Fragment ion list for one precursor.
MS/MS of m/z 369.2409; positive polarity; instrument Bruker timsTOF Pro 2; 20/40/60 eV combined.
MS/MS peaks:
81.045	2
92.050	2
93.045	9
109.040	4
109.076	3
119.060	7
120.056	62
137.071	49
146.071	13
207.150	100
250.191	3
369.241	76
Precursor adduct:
[M+H]+
The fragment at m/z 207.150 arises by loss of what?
C8H10N4
Empirical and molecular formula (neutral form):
C20H28N6O
RDBE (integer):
10
Molecular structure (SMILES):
n1nc2ccccn2c1C(C)NC(=O)c1cnn(CCC(C)C)c1C(C)C
